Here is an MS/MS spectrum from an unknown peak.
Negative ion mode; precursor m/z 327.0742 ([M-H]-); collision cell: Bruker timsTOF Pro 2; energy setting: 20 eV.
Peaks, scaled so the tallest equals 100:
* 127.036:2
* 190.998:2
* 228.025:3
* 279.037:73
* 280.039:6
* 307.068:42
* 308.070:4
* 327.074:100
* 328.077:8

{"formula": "C13H14F2N4O2S", "smiles": "C1CCc2nc(NS(=O)(=O)c3cc(C)c(F)cc3F)nn2C1"}
